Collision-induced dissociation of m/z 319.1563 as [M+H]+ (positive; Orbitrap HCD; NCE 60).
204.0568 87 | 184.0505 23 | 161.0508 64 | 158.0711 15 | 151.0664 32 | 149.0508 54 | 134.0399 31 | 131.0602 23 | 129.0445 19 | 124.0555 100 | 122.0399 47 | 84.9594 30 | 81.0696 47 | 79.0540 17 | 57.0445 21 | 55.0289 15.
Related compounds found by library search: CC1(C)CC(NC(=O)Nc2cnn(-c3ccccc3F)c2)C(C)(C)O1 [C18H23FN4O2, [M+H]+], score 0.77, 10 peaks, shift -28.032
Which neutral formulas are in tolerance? C16H19FN4O2 (-0.6 ppm), C8H23FN6O4S (+1.5 ppm), C13H20F2N4O3 (-4.2 ppm), C9H16F2N10O (+4.3 ppm); 20 CHNOPSFCl formulas within 5 ppm
Formula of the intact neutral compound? C16H19FN4O2
Deduced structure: O=C(Nc1cnn(-c2ccccc2F)c1)NC1CCC(O)CC1
